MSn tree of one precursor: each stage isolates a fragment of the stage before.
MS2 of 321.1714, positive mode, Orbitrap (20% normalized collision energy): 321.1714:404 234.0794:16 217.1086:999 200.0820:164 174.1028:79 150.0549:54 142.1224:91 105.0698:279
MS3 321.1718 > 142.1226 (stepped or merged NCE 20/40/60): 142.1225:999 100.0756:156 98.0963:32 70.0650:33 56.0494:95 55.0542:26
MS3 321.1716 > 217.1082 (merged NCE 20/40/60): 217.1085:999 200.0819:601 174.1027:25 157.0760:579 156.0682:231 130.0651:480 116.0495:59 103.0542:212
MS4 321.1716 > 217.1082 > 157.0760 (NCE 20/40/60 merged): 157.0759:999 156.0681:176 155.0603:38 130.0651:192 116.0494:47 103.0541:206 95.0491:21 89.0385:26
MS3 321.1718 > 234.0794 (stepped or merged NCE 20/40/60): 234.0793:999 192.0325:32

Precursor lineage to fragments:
C19H21N4O+ -(C8H8)-> C11H13N4O+ -(CH4N2O)-> C10H9N2+
What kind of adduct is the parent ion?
[M+H]+
What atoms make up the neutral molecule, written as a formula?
C19H20N4O
Give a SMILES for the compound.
c1ccc(C(C)NC(=O)NCc2ccccc2-n2ccnc2)cc1
